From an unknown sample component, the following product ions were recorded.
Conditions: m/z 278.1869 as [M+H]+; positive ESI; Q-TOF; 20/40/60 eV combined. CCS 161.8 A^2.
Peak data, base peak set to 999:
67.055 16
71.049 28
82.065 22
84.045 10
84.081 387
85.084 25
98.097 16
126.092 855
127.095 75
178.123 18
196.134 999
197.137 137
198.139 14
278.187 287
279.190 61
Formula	C15H23N3O2
Smiles	Cc1nccn1CC1CCCN1C(=O)CC1(O)CCC1
